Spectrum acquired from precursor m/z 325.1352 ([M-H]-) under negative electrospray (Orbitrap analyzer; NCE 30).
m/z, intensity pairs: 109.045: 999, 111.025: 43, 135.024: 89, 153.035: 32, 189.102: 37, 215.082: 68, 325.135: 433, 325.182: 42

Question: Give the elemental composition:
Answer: C19H19FN2O2
Question: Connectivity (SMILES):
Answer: Cc1ccc(NC(=O)Cc2ccc(F)cc2)cc1N1CCCC1=O
